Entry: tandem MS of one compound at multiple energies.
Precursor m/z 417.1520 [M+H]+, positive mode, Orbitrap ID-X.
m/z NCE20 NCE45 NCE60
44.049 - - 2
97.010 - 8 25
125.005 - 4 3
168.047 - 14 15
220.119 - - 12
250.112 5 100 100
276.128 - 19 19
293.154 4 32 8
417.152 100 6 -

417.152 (C19H25N6OS2+) rules the low-energy spectrum, and 250.112 (C11H16N5S+) rules the high-energy one.
{"fragments": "293.154 C13H21N6S+, 276.128 C13H18N5S+, 250.112 C11H16N5S+, 168.047 C8H10NOS+, 97.010 C5H5S+", "formula": "C19H24N6OS2", "smiles": "CSc1nc(N2CCCCC2)c2cnn(CCNC(=O)Cc3cccs3)c2n1"}
